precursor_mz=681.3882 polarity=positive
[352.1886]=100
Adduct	[2M+Na]+
Formula	C20H27NO3
Instrument	Bruker timsTOF Pro 2
Collision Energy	60 eV
Ccs	269.5
